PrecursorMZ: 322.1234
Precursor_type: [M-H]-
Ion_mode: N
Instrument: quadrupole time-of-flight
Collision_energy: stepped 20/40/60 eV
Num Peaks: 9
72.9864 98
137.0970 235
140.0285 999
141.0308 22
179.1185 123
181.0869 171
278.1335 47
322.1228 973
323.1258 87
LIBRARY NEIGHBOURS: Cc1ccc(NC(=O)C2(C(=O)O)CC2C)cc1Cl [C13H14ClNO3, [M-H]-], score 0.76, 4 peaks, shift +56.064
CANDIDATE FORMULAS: C15H21N3O3S (+1.0 ppm), C12H19F6NO2 (-4.1 ppm), C9H22N7O2PS (+4.2 ppm), C14H26ClNO3S (-4.7 ppm), C17H19F2NO3 (-8.1 ppm); 42 CHNOPSFCl formulas within 10 ppm
FORMULA: C15H21N3O3S
FRAGMENTS: 278.1335 C14H20N3OS-; 181.0869 C10H13O3-; 140.0285 C5H6N3S-; 137.0970 C9H13O-
NEUTRAL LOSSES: CO2 (carbon dioxide) to 278.1335
SMILES: O=C(O)CC1(CC(=O)Nc2nnc(C3CC3)s2)CCCCC1
NAME: 2-(1-{[(5-cyclopropyl-1,3,4-thiadiazol-2-yl)carbamoyl]methyl}cyclohexyl)acetic acid
